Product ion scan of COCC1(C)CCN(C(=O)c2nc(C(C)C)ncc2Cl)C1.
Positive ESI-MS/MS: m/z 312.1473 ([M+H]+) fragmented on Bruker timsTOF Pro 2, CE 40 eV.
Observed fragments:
1) [81.070,15]
2) [82.065,21]
3) [96.081,12]
4) [97.089,20]
5) [112.991,77]
6) [155.038,100]
Ion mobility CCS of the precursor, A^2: 169.2
